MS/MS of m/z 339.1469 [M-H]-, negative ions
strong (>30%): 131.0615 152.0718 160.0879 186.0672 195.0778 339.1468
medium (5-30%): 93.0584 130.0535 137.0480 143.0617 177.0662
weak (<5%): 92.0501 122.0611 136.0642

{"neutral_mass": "340.1535", "formula": "C18H20N4O3", "fragments": "195.0778 C9H11N2O3-, 186.0672 C10H8N3O-, 160.0879 C9H10N3-, 152.0718 C8H10NO2-, 131.0615 C8H7N2-", "smiles": "COC(=O)c1c(C)[nH]c(C(=O)NCCc2nc3ccccc3[nH]2)c1C", "instrument": "Bruker timsTOF Pro 2", "collision_energy": "20/40/60 eV combined", "ccs": "183.8"}
